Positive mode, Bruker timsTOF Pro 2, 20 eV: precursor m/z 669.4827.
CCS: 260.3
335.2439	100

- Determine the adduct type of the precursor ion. [2M+H]+
- Neutral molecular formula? C18H30N4O2
- Fragment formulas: 335.2439 C18H31N4O2+
